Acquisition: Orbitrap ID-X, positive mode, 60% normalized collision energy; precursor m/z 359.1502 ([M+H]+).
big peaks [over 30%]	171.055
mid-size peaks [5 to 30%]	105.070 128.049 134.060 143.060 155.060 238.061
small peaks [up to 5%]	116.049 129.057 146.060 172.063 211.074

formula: C21H18N4O2
groups: amide; benzene ring; pyridine
smiles: O=C(Cc1nnc(-c2ccc3ncccc3c2)o1)NCCc1ccccc1
